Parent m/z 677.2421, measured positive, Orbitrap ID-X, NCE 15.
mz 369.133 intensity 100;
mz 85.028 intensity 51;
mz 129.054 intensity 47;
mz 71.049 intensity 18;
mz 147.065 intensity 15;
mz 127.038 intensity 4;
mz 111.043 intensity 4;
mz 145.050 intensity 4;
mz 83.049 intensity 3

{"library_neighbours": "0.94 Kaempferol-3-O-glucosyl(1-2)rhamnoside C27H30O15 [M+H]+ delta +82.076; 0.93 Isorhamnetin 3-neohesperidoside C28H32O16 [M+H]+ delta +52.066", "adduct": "[M+H]+", "formula": "C33H40O15", "fragments": "369.133 C21H21O6+, 129.054 C6H9O3+, 85.028 C4H5O2+", "np_class": "Shikimates and Phenylpropanoids; Flavonoids; Flavonols", "smiles": "COc1ccc(-c2oc3c(CC=C(C)C)c(O)cc(O)c3c(=O)c2OC2OC(C)C(O)C(O)C2OC2OC(CO)C(O)C(O)C2O)cc1", "name": "Sagittatoside A", "main_genus": "Epimedium"}
